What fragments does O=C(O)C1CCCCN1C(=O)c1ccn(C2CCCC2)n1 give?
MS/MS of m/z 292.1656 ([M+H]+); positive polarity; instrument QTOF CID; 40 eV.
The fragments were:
(84.081,0.06)
(95.024,1.00)
(163.087,0.47)
